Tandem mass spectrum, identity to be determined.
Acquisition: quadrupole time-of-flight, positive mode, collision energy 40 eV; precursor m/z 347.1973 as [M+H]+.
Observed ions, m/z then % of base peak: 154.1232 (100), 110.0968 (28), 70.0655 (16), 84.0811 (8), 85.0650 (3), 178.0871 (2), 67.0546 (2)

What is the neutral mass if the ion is [M+H]+? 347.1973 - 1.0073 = 346.1900 Da.
Of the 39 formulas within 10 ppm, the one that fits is C19H26N2O4 (+2.2 ppm, RDBE 8).
Going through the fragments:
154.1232 C9H16NO+, loss of C10H11NO3
110.0968 C7H12N+, loss of C12H15NO4
84.0811 C5H10N+, loss of C14H17NO4
70.0655 C4H8N+, loss of C15H19NO4; pyrrolinium (proline/pyrrolidine immonium)
Portions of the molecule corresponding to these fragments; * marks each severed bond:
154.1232 *C1CCCN1C1CCOCC1
70.0655 *C1CCCN1*
The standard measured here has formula C19H26N2O4 and structure CCOC(=O)c1cccc(NC(=O)C2CCCN2C2CCOCC2)c1.
